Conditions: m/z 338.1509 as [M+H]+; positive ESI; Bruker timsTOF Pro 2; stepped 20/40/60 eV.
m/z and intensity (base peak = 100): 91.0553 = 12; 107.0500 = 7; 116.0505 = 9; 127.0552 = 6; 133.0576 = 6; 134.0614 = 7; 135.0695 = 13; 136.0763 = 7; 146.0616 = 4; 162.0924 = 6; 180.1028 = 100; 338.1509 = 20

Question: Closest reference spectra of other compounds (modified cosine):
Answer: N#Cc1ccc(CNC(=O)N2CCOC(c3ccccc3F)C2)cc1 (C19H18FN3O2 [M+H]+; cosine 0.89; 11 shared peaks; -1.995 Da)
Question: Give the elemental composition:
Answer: C19H19N3O3
Question: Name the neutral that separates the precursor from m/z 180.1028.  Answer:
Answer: C9H6N2O
Question: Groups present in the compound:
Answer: phenol; nitrile; urea; benzene ring; morpholine
Question: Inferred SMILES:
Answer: N#Cc1cccc(CNC(=O)N2CCOC(c3cccc(O)c3)C2)c1
